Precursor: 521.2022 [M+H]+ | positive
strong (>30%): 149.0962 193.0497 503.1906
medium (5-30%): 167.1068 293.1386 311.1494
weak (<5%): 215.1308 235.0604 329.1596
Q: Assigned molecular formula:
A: C26H32O11
Q: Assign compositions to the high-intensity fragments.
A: 503.1906 C26H31O10+; 311.1494 C16H23O6+; 293.1386 C16H21O5+; 193.0497 C10H9O4+; 167.1068 C10H15O2+; 149.0962 C10H13O+
Q: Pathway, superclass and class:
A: Polyketides > Chromanes > Chromones
Q: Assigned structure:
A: C1(O)C(O)C(COC(=O)C2=CCC(C(C)(C)O)CC2)OC(Oc2cc(O)c3c(=O)cc(C)oc3c2)C1O
Q: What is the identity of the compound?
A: cypellocarpin C
Q: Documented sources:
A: Eucalyptus cypellocarpa, Eucalyptus camaldulensis, Eucalyptus globulus
Q: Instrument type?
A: Orbitrap ID-X
Q: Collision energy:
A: NCE 15%
